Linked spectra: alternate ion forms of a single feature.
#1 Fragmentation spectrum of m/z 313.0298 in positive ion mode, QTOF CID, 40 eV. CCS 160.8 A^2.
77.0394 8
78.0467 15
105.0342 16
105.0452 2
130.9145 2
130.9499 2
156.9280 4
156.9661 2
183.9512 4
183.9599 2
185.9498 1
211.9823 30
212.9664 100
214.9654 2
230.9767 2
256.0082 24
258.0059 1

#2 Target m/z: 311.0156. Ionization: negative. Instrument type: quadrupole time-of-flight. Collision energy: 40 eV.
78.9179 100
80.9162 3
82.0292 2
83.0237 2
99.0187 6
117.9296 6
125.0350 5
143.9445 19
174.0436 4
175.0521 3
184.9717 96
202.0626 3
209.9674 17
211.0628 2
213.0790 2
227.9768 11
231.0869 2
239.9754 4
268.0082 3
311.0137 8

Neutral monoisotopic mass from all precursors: 312.0225 from 313.0298 as [M+H]+, 312.0229 from 311.0156 as [M-H]-.
Formula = C11H13BrN4O2
Fragments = from the [M+H]+ precursor, 256.0082 C9H11BrN3O+; 212.9664 C7H6BrN2O+; 211.9823 C7H7BrN3+; 183.9512 C5H3BrN3+
Smiles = O=C1CN(C(=O)c2[nH]nc(C3CC3)c2Br)CCN1
Name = 4-(4-bromo-3-cyclopropyl-1H-pyrazole-5-carbonyl)piperazin-2-one
